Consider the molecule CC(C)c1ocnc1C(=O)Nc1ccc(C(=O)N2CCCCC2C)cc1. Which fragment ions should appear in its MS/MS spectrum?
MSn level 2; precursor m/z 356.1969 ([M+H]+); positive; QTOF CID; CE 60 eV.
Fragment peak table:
#m/z	Abund [%]	Ion
82.065	19.0	C5H8N+
92.050	3.7	C6H6N+
93.034	4.0	C6H5O+
96.009	5.4	C4H2NO2+
98.097	3.0	C6H12N+
110.061	9.7	C6H8NO+
120.045	18.0	C7H6NO+
121.029	15.1	C7H5O2+
137.072	2.5	C7H9N2O+
138.056	100.0	C7H8NO2+
146.025	4.1	C8H4NO2+
257.092	4.2	C14H13N2O3+
